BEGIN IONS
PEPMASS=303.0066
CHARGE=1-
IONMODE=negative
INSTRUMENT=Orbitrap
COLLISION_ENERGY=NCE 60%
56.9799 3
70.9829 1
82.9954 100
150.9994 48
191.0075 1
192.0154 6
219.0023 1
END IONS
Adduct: [M-H]-
Neutral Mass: 304.0140
Formula: C14H9FN2OS2
Fragments: 192.0154 C9H5FN2S-, 82.9954 C4H3S-
Smiles: O=C(Nc1nc(-c2ccc(F)cc2)cs1)c1cccs1
